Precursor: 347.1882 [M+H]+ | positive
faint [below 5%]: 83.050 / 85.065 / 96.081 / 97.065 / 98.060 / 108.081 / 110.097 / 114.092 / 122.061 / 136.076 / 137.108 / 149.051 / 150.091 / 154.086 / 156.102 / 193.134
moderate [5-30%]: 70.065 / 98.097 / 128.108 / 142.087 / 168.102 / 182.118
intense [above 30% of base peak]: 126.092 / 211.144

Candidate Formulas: C18H23FN4O2 (+1.2 ppm), C13H26F4N4S (-1.5 ppm), C14H19FN10 (+9.0 ppm); 44 CHNOPSFCl formulas within 10 ppm
Formula: C18H23FN4O2
Fragments: 211.144 C11H19N2O2+; 168.102 C9H14NO2+; 126.092 C7H12NO+
Groups: amide; alcohol; tertiary amine; benzene ring; piperidine; imidazole; aryl fluoride
Name: N-cyclopropyl-2-{1-[(4-fluoro-1H-1,3-benzodiazol-2-yl)methyl]piperidin-4-yl}-2-hydroxyacetamide
Smiles: O=C(NC1CC1)C(O)C1CCN(Cc2nc3c(F)cccc3[nH]2)CC1
Instrument: Bruker timsTOF Pro 2
Collision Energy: 40 eV
Ccs: 181.0
